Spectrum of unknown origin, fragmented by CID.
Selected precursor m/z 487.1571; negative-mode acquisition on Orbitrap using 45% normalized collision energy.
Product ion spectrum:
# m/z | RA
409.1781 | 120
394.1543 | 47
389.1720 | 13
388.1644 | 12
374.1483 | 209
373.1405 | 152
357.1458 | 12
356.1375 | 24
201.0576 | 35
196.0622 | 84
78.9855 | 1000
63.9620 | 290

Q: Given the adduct [M-H]-, what is the neutral mass? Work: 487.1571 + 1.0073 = 488.1644 Da.
5 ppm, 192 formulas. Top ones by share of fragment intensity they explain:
C22H25FN6O4S +0.4 ppm, 100%
C15H33N6O6PS2 +0.6 ppm, 100%
C14H26F6N6O4S +0.7 ppm, 100%
C18H30F2N2O9S +0.8 ppm, 100%
While C22H25FN6O4S and C15H33N6O6PS2 explain an equal share of the peaks, the assignment goes to C22H25FN6O4S (+0.4 ppm, RDBE 13).
Assign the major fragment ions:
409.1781 C21H22FN6O2-, loss of CH2O2S
373.1405 C20H17N6O2-, loss of C2H7FO2S
78.9855 CH3O2S-, loss of C21H21FN6O2
63.9620 O2S-, loss of C22H24FN6O2
Structural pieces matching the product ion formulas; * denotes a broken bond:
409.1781 *Nc1ccccc1Nc1nc(Nc2ccc(N3CCOCC3)cc2OC)ncc1F
78.9855 *S(C)(=O)=O
Hence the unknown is COc1cc(N2CCOCC2)ccc1Nc1ncc(F)c(Nc2ccccc2NS(C)(=O)=O)n1, corresponding to C22H25FN6O4S.
